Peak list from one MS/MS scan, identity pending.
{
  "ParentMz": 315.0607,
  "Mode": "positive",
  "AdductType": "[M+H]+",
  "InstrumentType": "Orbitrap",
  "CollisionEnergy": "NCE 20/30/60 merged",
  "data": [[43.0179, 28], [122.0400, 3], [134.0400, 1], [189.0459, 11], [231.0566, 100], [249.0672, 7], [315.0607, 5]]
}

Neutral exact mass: 314.0525. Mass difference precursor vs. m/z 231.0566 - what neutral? C4H4S. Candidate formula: C16H11FN2O2S. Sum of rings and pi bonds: 12. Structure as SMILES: CC(=O)c1nn(-c2ccc(F)cc2)cc1C(=O)c1cccs1.
